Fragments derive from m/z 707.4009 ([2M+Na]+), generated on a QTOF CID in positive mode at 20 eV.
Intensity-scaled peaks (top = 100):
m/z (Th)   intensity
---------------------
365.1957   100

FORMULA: C19H26N4O2
PRECURSOR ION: C38H52N8NaO4+
